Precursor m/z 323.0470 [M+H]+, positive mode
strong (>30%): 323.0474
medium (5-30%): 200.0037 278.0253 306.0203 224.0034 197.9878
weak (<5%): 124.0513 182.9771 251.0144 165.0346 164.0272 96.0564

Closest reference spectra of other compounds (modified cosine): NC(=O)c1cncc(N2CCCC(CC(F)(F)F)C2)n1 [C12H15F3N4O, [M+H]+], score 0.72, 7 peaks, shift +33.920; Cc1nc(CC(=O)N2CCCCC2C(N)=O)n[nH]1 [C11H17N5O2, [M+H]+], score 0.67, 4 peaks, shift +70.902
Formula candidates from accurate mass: C10H7FN8O2S (+0.2 ppm), C11H15ClN2O5S (+2.2 ppm), C14H12Cl2N4O (+2.8 ppm), C12H16ClFN2OS2 (+6.4 ppm); 103 CHNOPSFCl formulas within 10 ppm
Composition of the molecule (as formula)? C14H12Cl2N4O
What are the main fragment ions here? 306.0203 C14H10Cl2N3O+; 278.0253 C13H10Cl2N3+; 200.0037 C9H8Cl2N+; 197.9878 C9H6Cl2N+; 124.0513 C5H6N3O+
Precursor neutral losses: H3N (ammonia) to 306.0203, CH3NO (formamide (or NH3 + CO)) to 278.0253
Proposed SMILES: n1c(C(N)=O)cncc1N1CCc2c(Cl)cc(Cl)cc2C1
Which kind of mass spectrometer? Bruker timsTOF Pro 2
CE: stepped 20/40/60 eV
